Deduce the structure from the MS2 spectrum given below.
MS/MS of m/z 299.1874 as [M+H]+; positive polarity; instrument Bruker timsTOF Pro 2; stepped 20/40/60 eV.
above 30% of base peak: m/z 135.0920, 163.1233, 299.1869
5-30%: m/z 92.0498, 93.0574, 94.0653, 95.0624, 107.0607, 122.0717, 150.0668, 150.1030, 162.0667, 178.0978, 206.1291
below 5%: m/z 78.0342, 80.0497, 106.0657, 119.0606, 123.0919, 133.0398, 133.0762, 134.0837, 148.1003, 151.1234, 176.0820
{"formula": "C17H22N4O", "name": "N-{[6-(diethylamino)pyridin-3-yl]methyl}-6-methylpyridine-2-carboxamide", "smiles": "CCN(CC)c1ccc(CNC(=O)c2cccc(C)n2)cn1"}
